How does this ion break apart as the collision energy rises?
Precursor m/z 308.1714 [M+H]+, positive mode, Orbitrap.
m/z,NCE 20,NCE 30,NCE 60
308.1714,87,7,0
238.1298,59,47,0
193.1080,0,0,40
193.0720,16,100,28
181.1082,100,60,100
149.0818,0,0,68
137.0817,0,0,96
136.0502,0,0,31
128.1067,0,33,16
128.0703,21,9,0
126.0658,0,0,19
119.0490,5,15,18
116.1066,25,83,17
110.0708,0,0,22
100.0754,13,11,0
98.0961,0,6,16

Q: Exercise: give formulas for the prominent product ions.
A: 238.1298 C10H16N5O2+, 193.1080 C9H13N4O+, 193.0720 C8H9N4O2+, 181.1082 C8H13N4O+, 149.0818 C7H9N4+, 137.0817 C6H9N4+, 136.0502 C6H6N3O+, 128.0703 C6H10NO2+
Q: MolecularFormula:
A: C14H21N5O3
Q: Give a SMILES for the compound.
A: CCCC(=O)NCC(=O)Nc1cnc(N2CCOCC2)nc1
